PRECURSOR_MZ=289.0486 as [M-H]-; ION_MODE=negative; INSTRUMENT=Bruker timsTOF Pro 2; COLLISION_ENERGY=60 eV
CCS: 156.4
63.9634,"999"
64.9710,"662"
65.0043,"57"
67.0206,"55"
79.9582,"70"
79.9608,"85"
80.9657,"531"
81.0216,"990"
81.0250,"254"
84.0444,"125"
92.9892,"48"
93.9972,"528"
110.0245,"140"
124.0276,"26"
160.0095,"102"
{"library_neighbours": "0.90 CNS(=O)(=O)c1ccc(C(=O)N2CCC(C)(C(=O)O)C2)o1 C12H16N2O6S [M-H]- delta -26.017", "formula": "C10H14N2O6S", "precursor_ion": "C10H13N2O6S-", "fragments": "110.0245 C5H4NO2-; 93.9972 CH4NO2S-; 84.0444 C4H6NO-; 64.9710 HO2S-; 63.9634 O2S-", "groups": "carboxylic acid; amide; sulfonamide; furan", "smiles": "CNS(=O)(=O)c1ccc(C(=O)NCCCC(=O)O)o1"}
